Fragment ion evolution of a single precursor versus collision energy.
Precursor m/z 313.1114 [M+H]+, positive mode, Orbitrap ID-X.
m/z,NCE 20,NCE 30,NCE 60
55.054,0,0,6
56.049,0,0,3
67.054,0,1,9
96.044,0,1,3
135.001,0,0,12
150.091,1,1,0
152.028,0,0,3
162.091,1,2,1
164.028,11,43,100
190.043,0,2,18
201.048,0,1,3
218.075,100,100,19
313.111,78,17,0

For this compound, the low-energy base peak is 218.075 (C11H12N3S+) and the high-energy base peak is 164.028 (C7H6N3S+).
- Assign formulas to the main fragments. 218.075 C11H12N3S+, 190.043 C9H8N3S+, 164.028 C7H6N3S+, 135.001 C6H3N2S+
- Give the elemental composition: C16H16N4OS
- What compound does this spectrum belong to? 2-[(1-{thieno[2,3-d]pyrimidin-4-yl}pyrrolidin-3-yl)methoxy]pyridine
- Proposed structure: c1ccc(OCC2CCN(c3ncnc4sccc34)C2)nc1
